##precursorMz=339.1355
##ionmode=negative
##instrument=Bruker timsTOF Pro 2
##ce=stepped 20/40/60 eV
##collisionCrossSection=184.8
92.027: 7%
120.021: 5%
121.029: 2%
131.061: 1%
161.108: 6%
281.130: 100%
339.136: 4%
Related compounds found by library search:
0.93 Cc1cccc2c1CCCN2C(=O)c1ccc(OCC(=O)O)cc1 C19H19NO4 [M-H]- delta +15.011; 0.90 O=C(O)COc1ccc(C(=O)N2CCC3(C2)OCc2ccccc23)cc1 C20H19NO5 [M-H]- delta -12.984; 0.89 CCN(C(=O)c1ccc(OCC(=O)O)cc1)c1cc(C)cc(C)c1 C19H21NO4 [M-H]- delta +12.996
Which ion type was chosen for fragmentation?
[M-H]-
Possible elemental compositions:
C10H22FN6O4P (+1.1 ppm), C19H20N2O4 (+1.4 ppm), C16H24ClF3O2 (+3.2 ppm), C14H26F2N2OS2 (-7.9 ppm), C17H19F3N2O2 (+8.6 ppm); 64 CHNOPSFCl formulas within 10 ppm
Top-ranked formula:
C19H20N2O4
Identify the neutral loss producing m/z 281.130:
C2H2O2
Connectivity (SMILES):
O=C(c1ccc(OCC(=O)O)cc1)N1CCCN(C)c2ccccc21
